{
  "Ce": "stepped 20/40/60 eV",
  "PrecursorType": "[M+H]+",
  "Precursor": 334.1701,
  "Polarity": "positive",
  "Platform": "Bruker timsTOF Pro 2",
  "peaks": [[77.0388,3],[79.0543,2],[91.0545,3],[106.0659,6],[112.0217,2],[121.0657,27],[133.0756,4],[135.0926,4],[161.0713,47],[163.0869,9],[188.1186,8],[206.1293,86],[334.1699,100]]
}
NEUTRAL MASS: 333.1623
FORMULA: C16H23N5OS
FRAGMENTS: 206.1293 C11H16N3O+; 188.1186 C11H14N3+; 163.0869 C9H11N2O+; 161.0713 C9H9N2O+; 106.0659 C7H8N+
GROUPS: amide, tertiary amine, pyrazole, thiazole
SMILES: Cc1nc(CNC(=O)c2cnn3c2CC(CN(C)C)CC3)cs1
